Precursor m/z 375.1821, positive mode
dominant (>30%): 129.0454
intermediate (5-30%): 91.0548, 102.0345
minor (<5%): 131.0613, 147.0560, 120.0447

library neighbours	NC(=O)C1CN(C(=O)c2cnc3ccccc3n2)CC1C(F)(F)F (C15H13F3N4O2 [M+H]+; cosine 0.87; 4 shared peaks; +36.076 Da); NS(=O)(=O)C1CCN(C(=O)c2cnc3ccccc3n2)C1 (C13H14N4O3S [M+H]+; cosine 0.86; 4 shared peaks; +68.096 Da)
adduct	[M+H]+
candidate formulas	C22H22N4O2 (+1.5 ppm), C17H22F4N4O (+4.9 ppm), C21H26O6 (+5.0 ppm), C15H27FN6S2 (+6.8 ppm); 80 CHNOPSFCl formulas within 10 ppm
formula	C22H22N4O2
diagnostic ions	91.0548 = benzyl/tropylium
rdbe	14
groups	amide, benzene ring, piperidine
smiles	O=C(NCc1ccccc1)C1CCN(C(=O)c2cnc3ccccc3n2)CC1
name	N-benzyl-1-(quinoxaline-2-carbonyl)piperidine-4-carboxamide
instrument	Bruker timsTOF Pro 2
collision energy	60 eV
ccs	183.8
